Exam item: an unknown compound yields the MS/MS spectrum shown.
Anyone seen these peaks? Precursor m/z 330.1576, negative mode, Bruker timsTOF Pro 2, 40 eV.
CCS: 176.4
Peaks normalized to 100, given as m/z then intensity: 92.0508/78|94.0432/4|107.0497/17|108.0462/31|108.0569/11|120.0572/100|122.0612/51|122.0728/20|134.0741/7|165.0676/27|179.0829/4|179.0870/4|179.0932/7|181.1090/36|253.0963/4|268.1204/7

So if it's [M-H]-, the molecule itself is 330.1576 + 1.0073 = 331.1649 Da.
Q: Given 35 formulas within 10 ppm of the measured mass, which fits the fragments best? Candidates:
C16H21N5O3 +1.3 ppm, 100%
C13H22FN5O4 -2.1 ppm, 100%
C14H26N3O4P -3.7 ppm, 99%
C10H22N9O2P +4.4 ppm, 100%
C11H19F2N9O -9.6 ppm, 100%
Equal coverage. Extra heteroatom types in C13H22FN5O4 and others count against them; C16H21N5O3 stands (+1.3 ppm, RDBE 9).
Subformula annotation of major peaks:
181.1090 C8H13N4O-, loss of C8H7NO2
165.0676 C8H9N2O2-, loss of C8H11N3O
122.0728 C6H8N3-, loss of C10H12N2O3
122.0612 C7H8NO-, loss of C9H12N4O2
120.0572 C6H6N3-, loss of C10H14N2O3
108.0462 C6H6NO-, loss of C10H14N4O2
92.0508 C6H6N-, loss of C10H14N4O3
Pretty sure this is 2-methoxy-N,6-dimethyl-N-{[(2S,3S)-3-(1H-1,2,4-triazol-5-yl)oxolan-2-yl]methyl}pyridine-3-carboxamide, C16H21N5O3, SMILES COc1nc(C)ccc1C(=O)N(C)CC1OCCC1c1ncn[nH]1.
